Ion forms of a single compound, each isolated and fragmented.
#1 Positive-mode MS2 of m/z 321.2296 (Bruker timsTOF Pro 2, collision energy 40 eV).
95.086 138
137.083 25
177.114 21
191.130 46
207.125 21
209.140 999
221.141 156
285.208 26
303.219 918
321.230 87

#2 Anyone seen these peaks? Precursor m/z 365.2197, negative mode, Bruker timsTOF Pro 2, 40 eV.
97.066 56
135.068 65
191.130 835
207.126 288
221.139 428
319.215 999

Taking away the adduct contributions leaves 320.2223 from 321.2296 as [M+H]+, 320.2215 from 365.2197 as [M+HCOO]-.
Elemental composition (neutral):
C17H28N4O2
Annotated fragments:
from the [M+H]+ precursor, 303.219 C17H27N4O+; 221.141 C11H17N4O+; 209.140 C10H17N4O+; 191.130 C10H15N4+; 95.086 C7H11+
What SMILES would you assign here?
OCC1CCCN(c2cc(NCC3(O)CCCCC3)ncn2)C1
